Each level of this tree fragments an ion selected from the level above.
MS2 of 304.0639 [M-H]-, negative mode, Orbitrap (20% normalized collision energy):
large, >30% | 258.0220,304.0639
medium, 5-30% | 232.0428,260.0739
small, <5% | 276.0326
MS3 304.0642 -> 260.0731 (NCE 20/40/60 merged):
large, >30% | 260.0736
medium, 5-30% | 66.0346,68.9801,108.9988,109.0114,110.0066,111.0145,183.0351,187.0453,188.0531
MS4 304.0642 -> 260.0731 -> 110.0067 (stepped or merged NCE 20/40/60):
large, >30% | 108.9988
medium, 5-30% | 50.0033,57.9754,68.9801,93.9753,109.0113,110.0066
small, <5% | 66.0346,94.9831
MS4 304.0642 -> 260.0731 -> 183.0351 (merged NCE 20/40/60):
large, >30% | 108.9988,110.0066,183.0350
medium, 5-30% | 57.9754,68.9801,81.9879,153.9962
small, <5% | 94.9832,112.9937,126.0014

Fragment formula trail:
C15H14NO4S- -(CO2)-> C14H14NO2S- -(C9H10O2)-> C5H4NS-
C15H14NO4S- -(CO2)-> C14H14NO2S- -(C6H5)-> C8H9NO2S-
FORMULA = C15H15NO4S
SMILES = S(c1ccccc1)c1c(O)c(C(=O)OCC)c(C)[nH]c1=O
